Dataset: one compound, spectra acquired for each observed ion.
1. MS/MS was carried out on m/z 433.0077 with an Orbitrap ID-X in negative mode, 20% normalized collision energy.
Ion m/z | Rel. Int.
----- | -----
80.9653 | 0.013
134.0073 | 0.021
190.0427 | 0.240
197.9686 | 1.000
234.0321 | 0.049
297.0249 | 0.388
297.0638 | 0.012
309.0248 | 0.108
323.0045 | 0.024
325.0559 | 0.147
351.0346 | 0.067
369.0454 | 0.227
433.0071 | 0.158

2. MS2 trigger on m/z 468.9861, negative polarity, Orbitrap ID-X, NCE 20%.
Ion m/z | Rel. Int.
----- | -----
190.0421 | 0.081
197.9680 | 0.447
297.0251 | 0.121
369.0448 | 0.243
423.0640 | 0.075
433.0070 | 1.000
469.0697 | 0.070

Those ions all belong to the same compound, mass 434.0150 from 433.0077 as [M-H]-, 434.0167 from 468.9861 as [M+Cl]-.
- Which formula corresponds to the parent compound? C19H15ClN2O4S2
- Interpreted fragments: from the [M+Cl]- precursor, 433.0070 C19H14ClN2O4S2-, 197.9680 C7H4NO2S2-, 190.0421 C11H9ClN-
- Compound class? Organoheterocyclic compounds / Benzothiazoles
- Proposed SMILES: O=C(O)CCCc1cc2cc(Cl)ccc2n1S(=O)(=O)c1ccc2ncsc2c1
- Name: Lanifibranor
